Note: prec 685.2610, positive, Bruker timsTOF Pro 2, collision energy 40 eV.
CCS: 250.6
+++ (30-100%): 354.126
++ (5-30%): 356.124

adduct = [2M+Na]+
neutral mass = 331.1354
formula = C17H21N3O2S
